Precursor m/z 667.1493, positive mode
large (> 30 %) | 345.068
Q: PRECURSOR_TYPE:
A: [2M+Na]+
Q: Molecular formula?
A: C15H15FN2O3S
Q: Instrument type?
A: Bruker timsTOF Pro 2
Q: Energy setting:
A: 20 eV
Q: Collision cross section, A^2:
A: 248.6
